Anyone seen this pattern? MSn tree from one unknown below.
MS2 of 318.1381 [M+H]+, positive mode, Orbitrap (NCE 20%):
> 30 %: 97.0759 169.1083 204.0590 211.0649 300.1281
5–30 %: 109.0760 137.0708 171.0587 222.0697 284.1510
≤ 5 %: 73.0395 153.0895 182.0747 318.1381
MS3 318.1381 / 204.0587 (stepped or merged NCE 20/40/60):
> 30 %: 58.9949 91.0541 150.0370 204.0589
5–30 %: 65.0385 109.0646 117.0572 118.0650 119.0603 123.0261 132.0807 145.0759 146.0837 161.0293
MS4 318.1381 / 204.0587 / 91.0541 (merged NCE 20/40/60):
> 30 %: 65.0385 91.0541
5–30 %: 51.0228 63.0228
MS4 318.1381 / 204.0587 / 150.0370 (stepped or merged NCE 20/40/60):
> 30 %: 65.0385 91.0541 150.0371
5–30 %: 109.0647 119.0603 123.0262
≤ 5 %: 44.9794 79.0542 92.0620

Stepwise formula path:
C15H20N5OS+, minus C5H10N2O gives C10H10N3S+, minus C3H3N3S gives C7H7+
C15H20N5OS+, minus C5H10N2O gives C10H10N3S+, minus C2H2N2 gives C8H8NS+
Q: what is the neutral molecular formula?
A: C15H19N5OS
Q: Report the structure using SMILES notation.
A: Cc1cccc(NC(=S)NNC(=O)Cn2nc(C)cc2C)c1
Q: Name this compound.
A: 2-[(3,5-dimethyl-1H-pyrazol-1-yl)acetyl]-N-(3-methylphenyl)hydrazinecarbothioamide
